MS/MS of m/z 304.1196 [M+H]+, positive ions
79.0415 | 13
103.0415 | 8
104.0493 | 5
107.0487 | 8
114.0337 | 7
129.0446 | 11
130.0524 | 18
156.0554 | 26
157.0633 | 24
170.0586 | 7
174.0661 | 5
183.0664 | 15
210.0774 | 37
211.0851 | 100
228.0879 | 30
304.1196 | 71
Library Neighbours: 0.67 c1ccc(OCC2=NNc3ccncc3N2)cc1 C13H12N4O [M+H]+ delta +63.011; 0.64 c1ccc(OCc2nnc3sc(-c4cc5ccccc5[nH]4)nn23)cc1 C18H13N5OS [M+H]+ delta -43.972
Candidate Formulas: C17H13N5O (+1.0 ppm), C10H19F2NO7 (-2.1 ppm), C10H23Cl2N3O3 (+2.2 ppm), C8H22ClN5O3S (-2.9 ppm), C9H17N7O3S (+3.2 ppm); 18 CHNOPSFCl formulas within 5 ppm
Formula: C17H13N5O
Fragments: 228.0879 C11H10N5O+, 211.0851 C11H9N5+, 210.0774 C11H8N5+, 107.0487 C7H7O+, 79.0415 C5H5N+
Rdbe: 14
Smiles: c1ccc(OCc2nc3nccc(-c4cccnc4)n3n2)cc1
Instrument: Orbitrap ID-X, MSn scans merged into one pseudo-MS2
Collision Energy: merged NCE 20/40/45/60
